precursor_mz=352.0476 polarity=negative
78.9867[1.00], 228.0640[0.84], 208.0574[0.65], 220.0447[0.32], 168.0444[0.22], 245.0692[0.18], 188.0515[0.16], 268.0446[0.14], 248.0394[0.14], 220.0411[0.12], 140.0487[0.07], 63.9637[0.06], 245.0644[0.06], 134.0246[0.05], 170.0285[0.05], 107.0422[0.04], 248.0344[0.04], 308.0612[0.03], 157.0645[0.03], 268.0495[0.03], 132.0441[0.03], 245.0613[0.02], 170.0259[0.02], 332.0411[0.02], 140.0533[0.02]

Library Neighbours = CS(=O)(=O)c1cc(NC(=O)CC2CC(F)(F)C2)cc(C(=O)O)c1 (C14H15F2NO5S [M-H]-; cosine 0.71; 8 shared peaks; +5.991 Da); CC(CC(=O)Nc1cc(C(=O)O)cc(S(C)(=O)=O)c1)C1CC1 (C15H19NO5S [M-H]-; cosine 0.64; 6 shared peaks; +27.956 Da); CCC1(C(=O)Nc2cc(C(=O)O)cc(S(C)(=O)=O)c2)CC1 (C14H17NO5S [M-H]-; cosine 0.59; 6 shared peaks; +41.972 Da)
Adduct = [M-H]-
Formula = C13H14F3NO5S
Precursor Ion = C13H13F3NO5S-
Fragments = 308.0612 C12H13F3NO3S-; 170.0285 C7H8NO2S-; 134.0246 C7H4NO2-; 78.9867 CH3O2S-; 63.9637 O2S-
Smiles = CC(CC(=O)Nc1cc(C(=O)O)cc(S(C)(=O)=O)c1)C(F)(F)F
Instrument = Bruker timsTOF Pro 2
Collision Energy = 40 eV
Ccs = 185.1
